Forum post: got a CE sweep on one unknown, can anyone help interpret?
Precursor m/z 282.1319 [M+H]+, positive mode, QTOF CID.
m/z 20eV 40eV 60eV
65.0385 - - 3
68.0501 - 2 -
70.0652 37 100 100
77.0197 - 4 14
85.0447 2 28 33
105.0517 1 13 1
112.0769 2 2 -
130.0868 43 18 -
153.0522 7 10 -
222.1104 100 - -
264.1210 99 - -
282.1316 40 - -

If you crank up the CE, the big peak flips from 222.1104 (C10H15F3NO+) to 70.0652 (C4H8N+).
Give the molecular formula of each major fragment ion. 264.1210 C12H17F3NO2+; 222.1104 C10H15F3NO+; 130.0868 C6H12NO2+; 105.0517 C5H7F2+; 85.0447 C5H6F+; 77.0197 C3H3F2+; 70.0652 C4H8N+. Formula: C12H18F3NO3. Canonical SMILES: CC(C)(CC(=O)N1CCCC1CC(=O)O)C(F)(F)F. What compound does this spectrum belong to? 2-[1-(4,4,4-trifluoro-3,3-dimethylbutanoyl)pyrrolidin-2-yl]acetic acid.
